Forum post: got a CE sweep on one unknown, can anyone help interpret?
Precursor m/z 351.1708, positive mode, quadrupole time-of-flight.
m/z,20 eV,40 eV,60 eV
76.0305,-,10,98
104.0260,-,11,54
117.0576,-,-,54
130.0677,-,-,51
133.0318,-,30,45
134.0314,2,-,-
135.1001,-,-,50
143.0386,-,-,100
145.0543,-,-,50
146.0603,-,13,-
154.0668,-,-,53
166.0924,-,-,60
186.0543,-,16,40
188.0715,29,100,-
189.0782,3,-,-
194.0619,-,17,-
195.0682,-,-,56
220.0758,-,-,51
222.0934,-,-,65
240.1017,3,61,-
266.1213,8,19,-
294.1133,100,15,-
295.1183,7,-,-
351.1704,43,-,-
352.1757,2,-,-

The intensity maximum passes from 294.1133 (C18H16NO3+) at low energy to 143.0386 (C9H5NO+) at high energy.
1. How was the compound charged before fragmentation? [M+H]+
2. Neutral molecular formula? C21H22N2O3
3. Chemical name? N-cyclopropyl-3-(2,2-dimethyl-3,4-dihydro-2H-1,4-benzoxazine-4-carbonyl)benzamide
4. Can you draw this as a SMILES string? CC1(C)CN(C(=O)c2cccc(C(=O)NC3CC3)c2)c2ccccc2O1
